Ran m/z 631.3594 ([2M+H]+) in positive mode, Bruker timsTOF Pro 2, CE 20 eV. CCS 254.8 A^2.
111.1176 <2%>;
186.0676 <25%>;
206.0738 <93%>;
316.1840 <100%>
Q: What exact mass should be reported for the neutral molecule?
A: 315.1758
Q: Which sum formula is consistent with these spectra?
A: C15H23F2N3O2
Q: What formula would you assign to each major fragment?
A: 206.0738 C7H10F2N3O2+, 186.0676 C7H9FN3O2+
Q: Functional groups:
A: amide, pyrazole
Q: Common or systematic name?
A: N-[3-(difluoromethyl)-5-methyl-1H-pyrazol-4-yl]-2-[(2-ethylcyclohexyl)oxy]acetamide
Q: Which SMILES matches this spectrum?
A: c1(C)[nH]nc(C(F)F)c1NC(=O)COC1CCCCC1CC
